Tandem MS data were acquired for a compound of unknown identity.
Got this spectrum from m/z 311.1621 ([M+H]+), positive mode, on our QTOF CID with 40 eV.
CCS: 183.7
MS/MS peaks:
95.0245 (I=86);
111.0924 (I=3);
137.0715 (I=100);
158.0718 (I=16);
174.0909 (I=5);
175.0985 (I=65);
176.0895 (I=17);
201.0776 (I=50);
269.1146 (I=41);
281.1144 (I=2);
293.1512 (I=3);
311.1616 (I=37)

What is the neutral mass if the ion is [M+H]+? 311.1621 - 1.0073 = 310.1548 Da.
Against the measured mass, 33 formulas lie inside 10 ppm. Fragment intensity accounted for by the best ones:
C8H20ClFN10 +1.1 ppm, 95%
C16H18N6O +2.0 ppm, 96%
C15H22N2O5 +6.3 ppm, 83%
Result: C16H18N6O (+2.0 ppm, RDBE 11). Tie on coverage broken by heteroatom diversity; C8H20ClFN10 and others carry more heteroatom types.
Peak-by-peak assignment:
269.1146 C13H13N6O+, loss of propene (C3H6)
201.0776 C10H9N4O+, loss of C6H10N2
175.0985 C9H11N4+, loss of C7H8N2O
137.0715 C7H9N2O+, loss of C9H10N4
95.0245 C4H3N2O+, loss of C12H16N4
Proposed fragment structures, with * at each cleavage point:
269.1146 *n1cc(C(=O)Nc2cccc(-c3nncn3C)c2)cn1
201.0776 *C(=O)Nc1cccc(-c2nncn2C)c1
175.0985 *Nc1cccc(-c2nncn2C)c1
137.0715 *C(=O)c1cnn(CCC)c1
Identified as N-[3-(4-methyl-4H-1,2,4-triazol-3-yl)phenyl]-1-propyl-1H-pyrazole-4-carboxamide (C16H18N6O); SMILES: CCCn1cc(C(=O)Nc2cccc(-c3nncn3C)c2)cn1
